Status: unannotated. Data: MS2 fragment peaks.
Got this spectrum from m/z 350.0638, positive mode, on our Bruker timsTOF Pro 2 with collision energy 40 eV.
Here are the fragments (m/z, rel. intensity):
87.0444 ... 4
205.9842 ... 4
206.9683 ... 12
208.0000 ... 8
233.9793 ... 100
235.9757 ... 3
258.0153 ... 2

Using [M+H]+, the arithmetic 350.0638 - 1.0073 gives 349.0565 Da for M.
Mass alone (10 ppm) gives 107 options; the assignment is C15H15N3O3S2, error +3.0 ppm, RDBE 10.
Identify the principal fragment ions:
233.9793 C9H4N3OS2+, loss of C6H12O2
208.0000 C8H6N3S2+, loss of C7H10O3
205.9842 C8H4N3S2+, loss of C7H12O3
87.0444 C4H7O2+, loss of C11H9N3OS2
Interpreted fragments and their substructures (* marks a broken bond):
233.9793 *C(=O)Nc1nc2ccc3scnc3c2s1
208.0000 *Nc1nc2ccc3scnc3c2s1
205.9842 *Nc1nc2ccc3scnc3c2s1
87.0444 *OC1(*)CCOC1
Identified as CCOC1(C(=O)Nc2nc3ccc4scnc4c3s2)CCOC1 (molecular formula C15H15N3O3S2).
